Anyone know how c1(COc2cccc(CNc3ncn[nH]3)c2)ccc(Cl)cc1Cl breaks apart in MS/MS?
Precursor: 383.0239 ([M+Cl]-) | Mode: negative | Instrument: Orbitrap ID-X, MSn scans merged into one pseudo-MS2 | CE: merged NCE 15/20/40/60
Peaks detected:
over 30%: 383.0224 347.0459 [C16H13Cl2N4O-] | 5 to 30%: 82.0279 [C2H2N4-] 188.0701 [C9H8N4O-] 201.0779 [C10H9N4O-]
